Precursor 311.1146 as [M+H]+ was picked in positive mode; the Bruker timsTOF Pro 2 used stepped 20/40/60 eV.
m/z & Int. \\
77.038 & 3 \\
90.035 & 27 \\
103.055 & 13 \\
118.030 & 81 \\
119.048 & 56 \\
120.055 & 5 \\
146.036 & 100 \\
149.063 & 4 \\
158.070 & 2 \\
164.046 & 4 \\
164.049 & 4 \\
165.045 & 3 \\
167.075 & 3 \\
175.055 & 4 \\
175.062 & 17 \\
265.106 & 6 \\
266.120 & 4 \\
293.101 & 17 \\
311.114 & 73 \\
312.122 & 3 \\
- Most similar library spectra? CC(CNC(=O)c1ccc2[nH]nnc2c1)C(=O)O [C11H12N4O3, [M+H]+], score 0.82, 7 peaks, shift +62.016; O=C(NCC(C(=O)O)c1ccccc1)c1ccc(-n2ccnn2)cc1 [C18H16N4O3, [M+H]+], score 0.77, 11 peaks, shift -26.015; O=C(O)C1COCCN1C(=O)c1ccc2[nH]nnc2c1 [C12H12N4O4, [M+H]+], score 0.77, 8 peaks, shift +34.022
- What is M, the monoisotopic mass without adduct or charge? 310.1066
- Best-fit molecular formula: C16H14N4O3
- Which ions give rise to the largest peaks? 175.062 C8H7N4O+; 146.036 C7H4N3O+; 119.048 C8H7O+
- Are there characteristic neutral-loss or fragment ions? 77.038 = phenyl
- Which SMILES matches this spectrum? O=C(NCC(C(=O)O)c1ccccc1)c1ccc2[nH]nnc2c1
